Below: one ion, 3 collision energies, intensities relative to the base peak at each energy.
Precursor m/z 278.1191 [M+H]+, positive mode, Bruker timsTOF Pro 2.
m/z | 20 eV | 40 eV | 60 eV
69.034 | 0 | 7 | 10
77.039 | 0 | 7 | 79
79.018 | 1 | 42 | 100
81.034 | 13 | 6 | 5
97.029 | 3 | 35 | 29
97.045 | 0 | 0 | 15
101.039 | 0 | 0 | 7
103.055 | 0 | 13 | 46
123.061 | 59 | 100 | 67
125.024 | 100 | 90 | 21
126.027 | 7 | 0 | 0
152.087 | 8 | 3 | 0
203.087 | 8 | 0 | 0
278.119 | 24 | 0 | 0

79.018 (C5H3O+) becomes the base peak at high energy, while 125.024 (C6H5O3+) holds that role at low energy.
1. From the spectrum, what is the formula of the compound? C15H16FNO3
2. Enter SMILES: Cc1ccc(F)c(CN(C)Cc2ccc(C(=O)O)o2)c1
